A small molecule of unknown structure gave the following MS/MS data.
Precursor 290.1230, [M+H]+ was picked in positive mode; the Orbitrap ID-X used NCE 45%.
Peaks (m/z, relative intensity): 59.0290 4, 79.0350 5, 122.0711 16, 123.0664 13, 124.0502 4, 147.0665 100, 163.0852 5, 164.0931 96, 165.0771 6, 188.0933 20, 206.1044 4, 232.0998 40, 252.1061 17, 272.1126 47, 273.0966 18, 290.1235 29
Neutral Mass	289.1150
Precursor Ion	C11H15F3N5O+
Fragments	272.1126 C11H13F3N5+, 164.0931 C7H10N5+, 147.0665 C7H7N4+
Neutral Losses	H2O (water) to 272.1126
Formula	C11H14F3N5O
Rdbe	6
Groups	alcohol, pyrazole, pyrimidine, trifluoromethyl
Smiles	Cc1nc(NC(CO)CC(F)(F)F)c2cnn(C)c2n1
